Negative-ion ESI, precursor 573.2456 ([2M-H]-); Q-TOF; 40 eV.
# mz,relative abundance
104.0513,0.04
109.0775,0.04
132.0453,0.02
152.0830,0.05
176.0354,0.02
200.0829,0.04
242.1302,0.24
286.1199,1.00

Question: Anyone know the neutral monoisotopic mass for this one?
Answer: 287.1270
Question: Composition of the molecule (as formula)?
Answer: C15H17N3O3
Question: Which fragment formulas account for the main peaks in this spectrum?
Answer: 286.1199 C15H16N3O3-, 242.1302 C14H16N3O-, 200.0829 C11H10N3O-, 152.0830 C7H10N3O-, 109.0775 C6H9N2-
Question: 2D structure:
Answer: c1c(CNC(=O)c2ccnn2CCC)cccc1C(=O)O
